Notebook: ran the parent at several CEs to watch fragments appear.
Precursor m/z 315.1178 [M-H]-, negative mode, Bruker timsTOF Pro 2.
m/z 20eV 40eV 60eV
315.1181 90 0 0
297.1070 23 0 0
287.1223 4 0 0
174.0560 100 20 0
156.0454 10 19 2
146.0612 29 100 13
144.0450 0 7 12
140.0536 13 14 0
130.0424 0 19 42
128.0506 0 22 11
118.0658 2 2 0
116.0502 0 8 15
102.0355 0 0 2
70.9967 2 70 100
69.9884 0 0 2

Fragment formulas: 297.1070 C17H17N2OS-; 174.0560 C10H8NO2-; 156.0454 C10H6NO-; 146.0612 C9H8NO-; 144.0450 C9H6NO-; 140.0536 C7H10NS-; 130.0424 C9H6O-; 128.0506 C9H6N-. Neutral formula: C17H20N2O2S. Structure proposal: CCCc1nc(C)c(C(=O)NC2c3ccccc3CC2O)s1.
